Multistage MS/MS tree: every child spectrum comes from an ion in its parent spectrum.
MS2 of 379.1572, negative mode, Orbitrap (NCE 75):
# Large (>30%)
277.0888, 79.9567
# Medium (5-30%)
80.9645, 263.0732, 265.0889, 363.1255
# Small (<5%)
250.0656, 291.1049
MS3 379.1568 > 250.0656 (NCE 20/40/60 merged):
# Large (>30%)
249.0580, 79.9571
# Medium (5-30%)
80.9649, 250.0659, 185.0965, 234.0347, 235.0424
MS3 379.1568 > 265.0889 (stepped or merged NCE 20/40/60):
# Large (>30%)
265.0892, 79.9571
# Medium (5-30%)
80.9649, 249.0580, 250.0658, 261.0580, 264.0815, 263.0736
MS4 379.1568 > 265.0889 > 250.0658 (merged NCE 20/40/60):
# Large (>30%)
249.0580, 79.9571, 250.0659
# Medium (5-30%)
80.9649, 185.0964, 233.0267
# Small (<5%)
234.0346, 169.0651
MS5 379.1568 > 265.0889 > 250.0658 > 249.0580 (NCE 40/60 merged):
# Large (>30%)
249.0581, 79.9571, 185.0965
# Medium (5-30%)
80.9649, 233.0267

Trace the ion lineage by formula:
C20H27O5S- -(C7H13O2)-> C13H14O3S-
C20H27O5S- -(C6H10O2)-> C14H17O3S- -(CH3)-> C13H14O3S- -(H)-> C13H13O3S-
Which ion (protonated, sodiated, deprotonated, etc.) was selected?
[M-H]-
MolecularFormula:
C20H28O5S
Q: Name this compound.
Ecabet
Resolved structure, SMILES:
CC(C)c1cc2c(cc1S(=O)(=O)O)C1(C)CCCC(C)(C(=O)O)C1CC2
